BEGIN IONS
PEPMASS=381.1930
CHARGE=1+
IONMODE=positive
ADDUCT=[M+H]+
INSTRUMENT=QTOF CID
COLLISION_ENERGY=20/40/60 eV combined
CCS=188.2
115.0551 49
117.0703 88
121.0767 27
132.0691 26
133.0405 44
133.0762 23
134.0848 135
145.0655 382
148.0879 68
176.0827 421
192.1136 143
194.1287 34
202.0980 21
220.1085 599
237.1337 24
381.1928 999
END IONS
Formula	C21H24N4O3
Smiles	CC(NC(=O)NCc1ccnc(N2CCOCC2)c1)c1cc2ccccc2o1
Name	3-[1-(1-benzofuran-2-yl)ethyl]-1-{[2-(morpholin-4-yl)pyridin-4-yl]methyl}urea
